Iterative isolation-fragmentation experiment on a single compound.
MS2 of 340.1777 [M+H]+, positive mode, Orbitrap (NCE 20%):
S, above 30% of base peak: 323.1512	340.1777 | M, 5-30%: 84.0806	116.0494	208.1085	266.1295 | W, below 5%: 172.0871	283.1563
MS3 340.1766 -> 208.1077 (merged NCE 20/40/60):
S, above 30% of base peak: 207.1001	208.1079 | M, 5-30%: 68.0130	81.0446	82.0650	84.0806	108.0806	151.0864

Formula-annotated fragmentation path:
C18H22N5O2+ -(C8H8N2)-> C10H14N3O2+
formula: C18H21N5O2
name: Alogliptin
smiles: Cn1c(=O)cc(N2CCCC(N)C2)n(Cc2ccccc2C#N)c1=O
